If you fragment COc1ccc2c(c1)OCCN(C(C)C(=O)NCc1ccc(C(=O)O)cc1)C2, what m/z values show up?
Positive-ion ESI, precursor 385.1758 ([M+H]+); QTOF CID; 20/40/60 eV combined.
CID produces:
dominant [> 30 %]: 107.0495 [C7H7O+] 135.0443 [C8H7O2+] 163.0758 [C10H11O2+] 206.1179 [C12H16NO2+] 249.1237 [C13H17N2O3+] 385.1763 [C21H25N2O5+]. intermediate [5–30 %]: 70.0657 [C4H8N+] 77.0391 [C6H5+] 83.0609 [C4H7N2+] 86.0605 [C4H8NO+] 105.0703 [C8H9+] 135.0808 [C9H11O+] 137.0599 [C8H9O2+] 165.0915 [C10H13O2+] 178.0866 [C10H12NO2+] 247.1081 [C13H15N2O3+]. minor [≤ 5 %]: 91.0548 [C7H7+] 121.0653 [C8H9O+] 194.1180 [C11H16NO2+] 208.1339 [C12H18NO2+].
